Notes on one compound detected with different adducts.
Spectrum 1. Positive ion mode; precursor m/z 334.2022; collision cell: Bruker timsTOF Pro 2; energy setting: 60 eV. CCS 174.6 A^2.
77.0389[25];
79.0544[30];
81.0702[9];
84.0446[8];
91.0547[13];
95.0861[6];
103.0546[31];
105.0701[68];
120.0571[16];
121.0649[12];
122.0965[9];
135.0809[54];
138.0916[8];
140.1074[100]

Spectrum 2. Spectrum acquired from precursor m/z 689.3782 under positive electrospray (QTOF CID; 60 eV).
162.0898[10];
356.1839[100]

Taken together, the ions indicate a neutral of 333.1949 from 334.2022 as [M+H]+; 333.1945 from 689.3782 as [2M+Na]+.
Q: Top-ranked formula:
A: C19H27NO4
Q: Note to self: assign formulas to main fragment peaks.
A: from the [M+H]+ precursor, 140.1074 C8H14NO+, 135.0809 C9H11O+, 105.0701 C8H9+, 103.0546 C8H7+, 79.0544 C6H7+
Q: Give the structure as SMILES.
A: COc1cccc(C(C)CC(=O)N2CCCCC2CCC(=O)O)c1
Q: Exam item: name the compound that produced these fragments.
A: 3-{1-[3-(3-methoxyphenyl)butanoyl]piperidin-2-yl}propanoic acid
